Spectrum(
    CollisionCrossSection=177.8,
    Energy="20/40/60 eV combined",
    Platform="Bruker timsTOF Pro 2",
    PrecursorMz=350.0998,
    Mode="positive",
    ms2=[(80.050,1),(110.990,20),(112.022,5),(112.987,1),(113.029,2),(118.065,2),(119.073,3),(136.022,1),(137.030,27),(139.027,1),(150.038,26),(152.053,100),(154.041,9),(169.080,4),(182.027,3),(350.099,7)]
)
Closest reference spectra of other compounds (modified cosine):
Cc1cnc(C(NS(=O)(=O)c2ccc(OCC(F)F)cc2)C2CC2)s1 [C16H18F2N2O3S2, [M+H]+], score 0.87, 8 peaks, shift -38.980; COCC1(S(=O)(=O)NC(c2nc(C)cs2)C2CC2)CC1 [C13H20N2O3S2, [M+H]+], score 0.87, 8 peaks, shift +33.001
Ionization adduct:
[M+H]+
Candidate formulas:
C11H22F2NO5PS (+0.2 ppm), C16H19N3O2S2 (+1.9 ppm), C8H18ClF2N7O2S (+7.4 ppm), C10H24ClN3O4S2 (+8.2 ppm); 95 CHNOPSFCl formulas within 10 ppm
Based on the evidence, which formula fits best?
C16H19N3O2S2
Proposed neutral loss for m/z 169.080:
C8H7NO2S
Structure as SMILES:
c1(C(=O)NC(C)C(=O)NC(c2nc(C)cs2)C2CC2)cccs1
